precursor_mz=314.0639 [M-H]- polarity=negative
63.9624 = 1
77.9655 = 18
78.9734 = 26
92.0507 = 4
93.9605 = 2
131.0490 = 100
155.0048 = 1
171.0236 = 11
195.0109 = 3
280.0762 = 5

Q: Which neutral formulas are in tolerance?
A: C12H17N3O3S2 (+0.1 ppm), C10H17ClF2N3O2P (-1.0 ppm), C11H19ClFNO4S (+1.4 ppm); 28 CHNOPSFCl formulas within 5 ppm
Q: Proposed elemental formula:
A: C12H17N3O3S2
Q: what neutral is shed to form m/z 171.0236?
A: C6H9NOS
Q: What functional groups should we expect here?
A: aniline nitrogen; sulfonamide; benzene ring
Q: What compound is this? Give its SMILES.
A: NS(=O)(=O)c1ccc(NC(=S)NCC2CCCO2)cc1
Q: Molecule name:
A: 4-({[(tetrahydro-2-furanylmethyl)amino]carbothioyl}amino)benzenesulfonamide
Q: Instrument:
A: Orbitrap ID-X
Q: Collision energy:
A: NCE 60
